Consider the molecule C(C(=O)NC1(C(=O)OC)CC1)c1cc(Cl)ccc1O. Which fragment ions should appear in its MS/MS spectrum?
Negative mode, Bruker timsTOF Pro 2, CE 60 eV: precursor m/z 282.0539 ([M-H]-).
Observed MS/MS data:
| m/z | rel. int. | ion |
|---|---|---|
| 141.0109 | 100 | C7H6ClO- |
| 131.0130 | 51 | C8H3O2- |
| 150.9931 | 42 |  |
| 105.0340 | 37 | C7H5O- |
| 166.9920 | 25 | C8H4ClO2- |
| 75.0235 | 23 | C6H3- |
| 103.0184 | 22 | C7H3O- |
| 115.0199 | 19 | C8H3O- |
| 164.9989 | 6 | C8H4ClNO- |
| 179.0271 | 5 |  |
CCS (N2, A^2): 232.0
